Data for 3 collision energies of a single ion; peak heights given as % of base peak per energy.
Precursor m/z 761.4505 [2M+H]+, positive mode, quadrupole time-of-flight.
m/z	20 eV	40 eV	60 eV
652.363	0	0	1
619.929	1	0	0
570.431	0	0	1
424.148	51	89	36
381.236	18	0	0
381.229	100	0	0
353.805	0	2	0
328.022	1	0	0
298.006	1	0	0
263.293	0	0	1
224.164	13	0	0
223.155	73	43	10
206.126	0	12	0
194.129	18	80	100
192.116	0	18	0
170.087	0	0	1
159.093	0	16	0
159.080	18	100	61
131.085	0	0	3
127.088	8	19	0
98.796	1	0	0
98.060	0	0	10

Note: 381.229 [C22H29N4O2+] is the top peak at low CE, replaced by 194.129 [C10H16N3O+] once the energy is high.
- What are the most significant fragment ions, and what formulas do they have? 381.229 C22H29N4O2+, 223.155 C11H19N4O+, 194.129 C10H16N3O+, 159.093 C10H11N2+, 159.080 C11H11O+, 127.088 C6H11N2O+, 98.060 C5H8NO+
- MolecularFormula: C22H28N4O2
- Top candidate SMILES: C1(=O)CC(CNCc2c(CC)oc3ccccc23)C(c2cnn(C)c2C)N1C
